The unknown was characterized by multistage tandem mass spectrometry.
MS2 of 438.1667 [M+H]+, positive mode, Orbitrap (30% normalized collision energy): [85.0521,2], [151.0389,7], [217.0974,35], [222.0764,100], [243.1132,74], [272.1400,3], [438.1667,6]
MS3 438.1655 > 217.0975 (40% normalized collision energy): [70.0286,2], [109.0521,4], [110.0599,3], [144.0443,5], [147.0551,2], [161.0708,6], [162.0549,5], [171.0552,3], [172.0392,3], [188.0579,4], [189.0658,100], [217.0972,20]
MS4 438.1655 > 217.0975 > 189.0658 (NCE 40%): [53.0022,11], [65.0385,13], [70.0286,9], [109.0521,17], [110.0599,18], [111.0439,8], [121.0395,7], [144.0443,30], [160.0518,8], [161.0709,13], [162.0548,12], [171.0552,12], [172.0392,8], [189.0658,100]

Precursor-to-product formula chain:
C23H24N3O6+ -(C11H11NO4)-> C12H13N2O2+ -(C2H4)-> C10H9N2O2+
Question: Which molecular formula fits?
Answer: C23H23N3O6
Question: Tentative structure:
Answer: c1cc2c(cc1OCC(=O)NCCn1nc(-c3ccc(OCC)cc3)ccc1=O)OCO2
